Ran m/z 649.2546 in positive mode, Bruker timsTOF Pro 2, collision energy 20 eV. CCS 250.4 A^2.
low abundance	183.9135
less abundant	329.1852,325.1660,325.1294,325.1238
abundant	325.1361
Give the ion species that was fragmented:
[2M+H]+
Suggest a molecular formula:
C16H21ClN2O3
RDBE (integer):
7
